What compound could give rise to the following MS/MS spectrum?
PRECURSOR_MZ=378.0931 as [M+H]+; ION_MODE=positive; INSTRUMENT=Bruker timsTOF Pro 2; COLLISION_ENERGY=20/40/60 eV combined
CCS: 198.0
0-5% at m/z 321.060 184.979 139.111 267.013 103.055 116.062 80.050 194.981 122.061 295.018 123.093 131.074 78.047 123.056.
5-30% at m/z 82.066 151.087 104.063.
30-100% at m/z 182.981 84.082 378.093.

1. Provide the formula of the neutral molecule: C16H20BrN5O
2. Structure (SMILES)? Cc1cc(Br)ccc1CNC(=O)c1cn(C2CCNCC2)nn1
